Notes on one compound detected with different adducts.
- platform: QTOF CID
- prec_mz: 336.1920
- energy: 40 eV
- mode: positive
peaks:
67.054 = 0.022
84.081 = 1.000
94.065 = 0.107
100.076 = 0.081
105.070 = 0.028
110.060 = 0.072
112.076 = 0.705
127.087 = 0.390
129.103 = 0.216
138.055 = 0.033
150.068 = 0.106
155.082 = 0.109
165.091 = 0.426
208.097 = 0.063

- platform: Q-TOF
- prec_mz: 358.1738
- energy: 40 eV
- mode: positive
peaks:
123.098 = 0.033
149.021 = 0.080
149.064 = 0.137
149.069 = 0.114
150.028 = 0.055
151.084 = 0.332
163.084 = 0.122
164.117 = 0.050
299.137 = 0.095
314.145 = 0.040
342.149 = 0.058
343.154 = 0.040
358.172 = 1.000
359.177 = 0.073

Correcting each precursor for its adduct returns 335.1847 from 336.1920 as [M+H]+, 335.1846 from 358.1738 as [M+Na]+.
1. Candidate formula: C17H25N3O4
2. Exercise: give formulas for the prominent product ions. from the [M+H]+ precursor, 165.091 C10H13O2+; 129.103 C6H13N2O+; 127.087 C6H11N2O+; 112.076 C6H10NO+; 84.081 C5H10N+
3. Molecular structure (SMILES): COc1ccc(CCNC(=O)N2CCCC(C(N)=O)C2)cc1OC
4. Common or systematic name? N1-[2-(3,4-dimethoxyphenyl)ethyl]piperidine-1,3-dicarboxamide
